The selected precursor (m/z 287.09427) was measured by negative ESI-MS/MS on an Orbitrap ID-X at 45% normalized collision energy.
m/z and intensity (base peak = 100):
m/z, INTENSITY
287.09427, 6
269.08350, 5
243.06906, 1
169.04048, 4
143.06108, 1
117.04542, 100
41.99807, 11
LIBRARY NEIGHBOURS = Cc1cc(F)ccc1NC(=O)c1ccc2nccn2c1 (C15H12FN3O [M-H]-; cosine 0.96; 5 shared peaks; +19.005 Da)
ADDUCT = [M-H]-
CANDIDATE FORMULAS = C9H14ClFN8 (+0.5 ppm), C17H12N4O (+1.5 ppm), C7H21N4O4PS (-2.0 ppm); 20 CHNOPSFCl formulas within 5 ppm
FORMULA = C17H12N4O
PRECURSOR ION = C17H11N4O-
FRAGMENTS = 269.08350 C17H9N4-; 169.04048 C10H5N2O-; 117.04542 C7H5N2-; 41.99807 CNO-
NEUTRAL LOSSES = H2O (water) to 269.08350
DIAGNOSTIC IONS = 41.99807 = cyanate
SMILES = O=C(Nc1cnc2ccccc2c1)c1ccc2nccn2c1
NAME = N-(quinolin-3-yl)imidazo[1,2-a]pyridine-6-carboxamide
